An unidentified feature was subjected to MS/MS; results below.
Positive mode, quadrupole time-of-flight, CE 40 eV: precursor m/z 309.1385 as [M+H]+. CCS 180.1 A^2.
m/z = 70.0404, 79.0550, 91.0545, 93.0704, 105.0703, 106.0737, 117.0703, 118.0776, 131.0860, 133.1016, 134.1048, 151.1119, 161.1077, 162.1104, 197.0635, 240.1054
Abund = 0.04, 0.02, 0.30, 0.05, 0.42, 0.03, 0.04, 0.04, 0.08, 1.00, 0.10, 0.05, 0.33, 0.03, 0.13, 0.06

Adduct [M+H]+ -> M = 309.1385 - 1.0073 = 308.1312 Da
Only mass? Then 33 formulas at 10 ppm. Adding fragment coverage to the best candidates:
C12H14F2N8 +0.9 ppm, 95%
C14H20N4O2S +1.7 ppm, 100%
C9H15F3N8O -2.8 ppm, 95%
C14H20N4O2S is favoured by the fragmentation data (+1.7 ppm; RDBE 7).
Main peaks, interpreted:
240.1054 C12H18NO2S+, loss of C2H3N3
197.0635 C10H13O2S+, loss of C4H8N4
133.1016 C10H13+, loss of C4H8N4O2S
131.0860 C10H11+, loss of C4H10N4O2S
118.0776 C9H10+, loss of C5H11N4O2S
117.0703 C9H9+, loss of C5H12N4O2S
70.0404 C2H4N3+, loss of C12H17NO2S
Portions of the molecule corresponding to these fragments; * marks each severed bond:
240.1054 *CCNS(=O)(=O)c1ccc(C(C)(C)C)cc1
197.0635 *S(=O)(=O)c1ccc(C(C)(C)C)cc1
133.1016 *c1ccc(C(C)(C)C)cc1
131.0860 *c1ccc(C(C)(C)C)cc1
What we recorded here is 4-tert-butyl-N-[2-(4H-1,2,4-triazol-4-yl)ethyl]benzene-1-sulfonamide, with formula C14H20N4O2S and SMILES CC(C)(C)c1ccc(S(=O)(=O)NCCn2cnnc2)cc1.
